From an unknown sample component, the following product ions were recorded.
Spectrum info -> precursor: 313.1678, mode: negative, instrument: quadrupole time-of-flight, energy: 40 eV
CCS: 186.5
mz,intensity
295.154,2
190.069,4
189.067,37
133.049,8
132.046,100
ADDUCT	[M-H]-
FRAGMENTS	189.067 C10H9N2O2-, 132.046 C8H6NO-
FORMULA	C17H22N4O2
GROUPS	amide, benzene ring, pyrazole
SMILES	CNC(=O)c1ccc(C)c(NC(=O)c2cc(C(C)C)nn2C)c1
NAME	1-methyl-N-[2-methyl-5-(methylcarbamoyl)phenyl]-3-(propan-2-yl)-1H-pyrazole-5-carboxamide
